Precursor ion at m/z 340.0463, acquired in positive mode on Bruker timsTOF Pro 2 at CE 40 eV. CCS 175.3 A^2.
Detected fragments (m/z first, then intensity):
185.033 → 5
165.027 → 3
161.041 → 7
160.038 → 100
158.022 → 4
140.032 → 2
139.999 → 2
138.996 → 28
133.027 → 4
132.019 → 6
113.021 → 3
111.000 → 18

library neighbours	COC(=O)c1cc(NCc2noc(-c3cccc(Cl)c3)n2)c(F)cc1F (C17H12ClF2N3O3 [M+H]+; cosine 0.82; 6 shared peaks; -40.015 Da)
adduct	[M+H]+
formula	C15H9ClF3N3O
precursor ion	C15H10ClF3N3O+
fragments	160.038 C7H5F3N+; 158.022 C7H3F3N+; 133.027 C6H4F3+
smiles	Fc1ccc(NCc2noc(-c3cccc(Cl)c3)n2)c(F)c1F
